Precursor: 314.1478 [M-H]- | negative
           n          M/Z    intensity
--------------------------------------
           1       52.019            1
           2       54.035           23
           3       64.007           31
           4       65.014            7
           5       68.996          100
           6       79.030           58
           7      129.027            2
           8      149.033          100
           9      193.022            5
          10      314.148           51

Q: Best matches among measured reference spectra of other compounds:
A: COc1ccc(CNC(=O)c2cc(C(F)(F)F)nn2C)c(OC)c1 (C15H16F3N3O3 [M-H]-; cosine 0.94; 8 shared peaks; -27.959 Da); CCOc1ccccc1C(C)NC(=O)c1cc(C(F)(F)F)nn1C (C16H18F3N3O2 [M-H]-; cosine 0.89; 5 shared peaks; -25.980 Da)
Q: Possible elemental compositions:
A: C9H22FN5O6 (-1.1 ppm), C11H27FN3O2PS (+1.6 ppm), C15H20F3N3O (-2.4 ppm), C10H26N3O6P (-2.7 ppm); 15 CHNOPSFCl formulas within 5 ppm
Q: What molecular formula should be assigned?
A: C15H20F3N3O
Q: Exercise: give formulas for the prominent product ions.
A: 149.033 C5H4F3N2-, 79.030 C4H3N2-, 68.996 CF3-
Q: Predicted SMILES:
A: CC(NC(=O)c1cc(C(F)(F)F)nn1C)C1CC2CCC1C2
Q: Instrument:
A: Orbitrap ID-X, MSn scans merged into one pseudo-MS2
Q: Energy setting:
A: stepped or merged NCE 20/30/40/60
